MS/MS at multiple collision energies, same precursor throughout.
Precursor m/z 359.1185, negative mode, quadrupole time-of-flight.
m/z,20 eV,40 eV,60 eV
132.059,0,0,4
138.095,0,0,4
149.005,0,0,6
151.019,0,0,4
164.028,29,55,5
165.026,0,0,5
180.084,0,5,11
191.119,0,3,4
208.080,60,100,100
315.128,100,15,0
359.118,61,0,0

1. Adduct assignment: [M-H]-
2. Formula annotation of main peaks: 315.128 C16H19N4OS-; 164.028 C7H6N3S-
3. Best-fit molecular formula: C17H20N4O3S
4. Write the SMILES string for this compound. Cn1cc(-c2ncc(C(=O)N3C(C(=O)O)CC4CCCCC43)s2)cn1
